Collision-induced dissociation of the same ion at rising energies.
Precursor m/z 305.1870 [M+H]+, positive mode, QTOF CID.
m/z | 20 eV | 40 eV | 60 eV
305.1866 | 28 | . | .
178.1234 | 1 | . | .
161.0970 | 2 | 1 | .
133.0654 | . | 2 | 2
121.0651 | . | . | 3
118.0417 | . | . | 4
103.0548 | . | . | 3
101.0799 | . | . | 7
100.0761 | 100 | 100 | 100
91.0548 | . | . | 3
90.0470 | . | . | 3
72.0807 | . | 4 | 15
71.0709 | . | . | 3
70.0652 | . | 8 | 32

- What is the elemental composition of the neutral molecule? C17H24N2O3
- Molecular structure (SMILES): COc1cccc(C2(CNC(=O)C3COCCN3C)CC2)c1
